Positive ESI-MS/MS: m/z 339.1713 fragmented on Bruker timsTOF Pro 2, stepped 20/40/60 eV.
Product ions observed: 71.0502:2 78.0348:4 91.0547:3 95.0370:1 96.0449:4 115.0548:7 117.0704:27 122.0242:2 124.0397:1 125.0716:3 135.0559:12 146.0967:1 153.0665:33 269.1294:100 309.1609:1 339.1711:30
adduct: [M+H]+
candidate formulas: C20H22N2O3 (+2.9 ppm), C8H22F4N8S (+4.7 ppm), C10H23ClF4N6 (+9.3 ppm), C17H24ClFN4 (-9.8 ppm); 45 CHNOPSFCl formulas within 10 ppm
formula: C20H22N2O3
diagnostic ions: 91.0547 = benzyl/tropylium
smiles: CN(C(=O)c1ccnc(OC2CCOC2)c1)C1Cc2ccccc2C1
name: N-(2,3-dihydro-1H-inden-2-yl)-N-methyl-2-(oxolan-3-yloxy)pyridine-4-carboxamide
